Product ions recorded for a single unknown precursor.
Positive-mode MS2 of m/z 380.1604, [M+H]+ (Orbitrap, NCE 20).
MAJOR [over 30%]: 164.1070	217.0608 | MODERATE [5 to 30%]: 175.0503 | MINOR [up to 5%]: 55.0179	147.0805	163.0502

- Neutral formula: C21H21N3O4
- SMILES: COc1cccc(C2(NC(=O)CCn3c(=O)[nH]c(=O)c4ccccc43)CC2)c1
